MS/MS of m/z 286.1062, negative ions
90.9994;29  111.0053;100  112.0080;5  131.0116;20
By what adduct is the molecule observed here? [M-H]-. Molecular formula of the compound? C14H16F3NO2. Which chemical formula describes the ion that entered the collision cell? C14H15F3NO2-. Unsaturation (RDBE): 6. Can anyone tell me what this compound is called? N-(2-cyclopentyl-2-hydroxyethyl)-3,4,5-trifluorobenzamide. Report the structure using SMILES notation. O=C(NCC(O)C1CCCC1)c1cc(F)c(F)c(F)c1. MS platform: Bruker timsTOF Pro 2. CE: 60 eV. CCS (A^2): 163.1.
